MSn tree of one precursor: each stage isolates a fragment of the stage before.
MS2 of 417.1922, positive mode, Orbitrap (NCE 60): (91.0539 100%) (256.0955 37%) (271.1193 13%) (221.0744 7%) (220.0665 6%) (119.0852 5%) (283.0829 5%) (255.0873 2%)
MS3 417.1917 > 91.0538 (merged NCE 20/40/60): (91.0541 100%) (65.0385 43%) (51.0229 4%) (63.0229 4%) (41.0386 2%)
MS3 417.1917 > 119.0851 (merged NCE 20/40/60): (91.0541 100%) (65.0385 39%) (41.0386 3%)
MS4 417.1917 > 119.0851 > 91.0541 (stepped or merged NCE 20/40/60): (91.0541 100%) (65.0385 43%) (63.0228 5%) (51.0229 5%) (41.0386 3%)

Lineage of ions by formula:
C24H25N4O3+ -(C17H18N4O3)-> C7H7+
C24H25N4O3+ -(C15H14N4O3)-> C9H11+ -(C2H4)-> C7H7+
What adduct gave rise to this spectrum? [M+H]+. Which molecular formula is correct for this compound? C24H24N4O3. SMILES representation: CCC(C(=O)Nc1cc(-c2cn3nc(OC)ccc3n2)ccc1OC)c1ccccc1.
